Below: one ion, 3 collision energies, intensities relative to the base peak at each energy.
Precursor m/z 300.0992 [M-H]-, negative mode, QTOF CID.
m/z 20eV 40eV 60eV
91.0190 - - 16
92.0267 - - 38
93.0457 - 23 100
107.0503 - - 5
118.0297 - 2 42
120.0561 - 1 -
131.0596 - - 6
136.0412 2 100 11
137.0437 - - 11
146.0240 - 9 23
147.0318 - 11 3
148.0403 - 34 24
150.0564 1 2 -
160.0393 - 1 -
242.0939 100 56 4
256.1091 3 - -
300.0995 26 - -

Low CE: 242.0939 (C13H12N3O2-) most intense. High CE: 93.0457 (C5H5N2-) most intense.
FRAGMENTS: 242.0939 C13H12N3O2-; 148.0403 C8H6NO2-; 147.0318 C8H5NO2-; 146.0240 C8H4NO2-; 136.0412 C7H6NO2-; 118.0297 C7H4NO-; 93.0457 C5H5N2-; 92.0267 C4H2N3-
FORMULA: C15H15N3O4
SMILES: O=C(O)COc1cccc(C(=O)N2CCc3[nH]ncc3C2)c1
